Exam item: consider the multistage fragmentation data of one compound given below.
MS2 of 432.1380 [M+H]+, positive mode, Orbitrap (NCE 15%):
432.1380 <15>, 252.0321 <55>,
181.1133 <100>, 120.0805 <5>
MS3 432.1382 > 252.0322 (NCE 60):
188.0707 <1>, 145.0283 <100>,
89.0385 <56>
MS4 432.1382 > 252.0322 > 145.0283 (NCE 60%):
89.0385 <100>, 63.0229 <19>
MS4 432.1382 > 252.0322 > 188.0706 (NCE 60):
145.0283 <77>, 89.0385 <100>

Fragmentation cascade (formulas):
C21H23FN3O4S+ -(C10H13FN2)-> C11H10NO4S+ -(C2H5NO2S)-> C9H5O2+
C21H23FN3O4S+ -(C10H13FN2)-> C11H10NO4S+ -(O2S)-> C11H10NO2+
Molecular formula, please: C21H22FN3O4S. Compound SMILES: C1CN(c2ccccc2F)CCN1S(=O)(=O)CCNC(=O)c1cc2ccccc2o1.
